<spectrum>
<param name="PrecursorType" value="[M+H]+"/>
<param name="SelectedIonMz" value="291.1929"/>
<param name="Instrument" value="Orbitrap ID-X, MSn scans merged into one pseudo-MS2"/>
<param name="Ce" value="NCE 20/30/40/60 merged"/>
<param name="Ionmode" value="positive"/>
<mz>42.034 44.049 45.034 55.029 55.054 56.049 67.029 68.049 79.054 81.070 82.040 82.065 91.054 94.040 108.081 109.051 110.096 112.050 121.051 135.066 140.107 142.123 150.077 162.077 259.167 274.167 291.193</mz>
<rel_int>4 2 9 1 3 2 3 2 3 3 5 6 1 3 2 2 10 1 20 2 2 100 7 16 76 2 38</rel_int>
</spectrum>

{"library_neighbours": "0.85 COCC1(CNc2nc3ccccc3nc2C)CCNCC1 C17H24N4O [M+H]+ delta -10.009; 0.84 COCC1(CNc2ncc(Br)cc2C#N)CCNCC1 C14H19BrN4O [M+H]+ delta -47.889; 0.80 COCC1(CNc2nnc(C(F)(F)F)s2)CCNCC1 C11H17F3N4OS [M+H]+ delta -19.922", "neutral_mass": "290.1855", "candidate_formulas": "C14H22N6O (+0.4 ppm), C16H25F3O (-0.4 ppm), C19H24F2 (+3.5 ppm), C11H23FN6O2 (-3.5 ppm); 6 CHNOPSFCl formulas within 5 ppm", "formula": "C14H22N6O", "fragments": "259.167 C13H19N6+, 162.077 C7H8N5+, 142.123 C8H16NO+, 121.051 C5H5N4+, 110.096 C7H12N+", "smiles": "COCC1(CNc2nccn3c(C)nnc23)CCNCC1"}
